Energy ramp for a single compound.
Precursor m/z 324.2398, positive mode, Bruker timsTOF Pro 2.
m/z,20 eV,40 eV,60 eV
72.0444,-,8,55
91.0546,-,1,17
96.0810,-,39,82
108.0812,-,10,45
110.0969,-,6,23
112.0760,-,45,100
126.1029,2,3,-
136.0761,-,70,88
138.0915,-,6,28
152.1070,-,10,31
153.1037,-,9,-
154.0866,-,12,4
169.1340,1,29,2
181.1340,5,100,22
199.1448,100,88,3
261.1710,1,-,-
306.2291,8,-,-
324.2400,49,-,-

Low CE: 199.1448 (C10H19N2O2+) most intense. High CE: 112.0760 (C6H10NO+) most intense.
What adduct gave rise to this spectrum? [M+H]+
Peak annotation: 199.1448 C10H19N2O2+; 181.1340 C10H17N2O+; 169.1340 C9H17N2O+; 154.0866 C8H12NO2+; 152.1070 C9H14NO+; 138.0915 C8H12NO+; 136.0761 C8H10NO+; 112.0760 C6H10NO+
State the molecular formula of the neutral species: C16H29N5O2
What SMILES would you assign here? CCCn1c(C)nnc1CN1CCCC(O)(CC(=O)N(C)C)C1
